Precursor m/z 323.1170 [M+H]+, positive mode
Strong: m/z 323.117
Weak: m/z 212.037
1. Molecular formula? C14H18N4O3S
2. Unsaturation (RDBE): 8
3. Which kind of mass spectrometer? Orbitrap ID-X
4. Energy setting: 20% (normalized)
